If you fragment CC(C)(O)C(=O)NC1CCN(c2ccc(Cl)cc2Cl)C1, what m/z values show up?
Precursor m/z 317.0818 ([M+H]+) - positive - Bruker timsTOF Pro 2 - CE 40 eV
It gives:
#m/z;RA
271.076;4
231.045;3
229.030;4
214.019;100
213.010;23
212.003;23
185.988;3
179.050;5
178.042;5
177.034;4
173.987;28
171.972;41
164.026;4
151.018;4
Ion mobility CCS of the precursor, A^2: 170.2
